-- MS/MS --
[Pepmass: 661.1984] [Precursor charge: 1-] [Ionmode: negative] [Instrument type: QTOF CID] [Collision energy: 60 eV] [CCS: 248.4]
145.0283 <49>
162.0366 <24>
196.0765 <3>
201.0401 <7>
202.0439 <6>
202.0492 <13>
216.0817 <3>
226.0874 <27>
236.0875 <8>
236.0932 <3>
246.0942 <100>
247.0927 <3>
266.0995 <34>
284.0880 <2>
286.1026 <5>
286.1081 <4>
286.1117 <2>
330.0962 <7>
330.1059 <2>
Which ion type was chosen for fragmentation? [2M-H]-
Uncharged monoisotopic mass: 331.1031
What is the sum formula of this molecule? C15H16F3NO4
Annotation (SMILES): FC(F)(F)c1cccc(C(=O)N(CC(=O)O)C2CCOCC2)c1
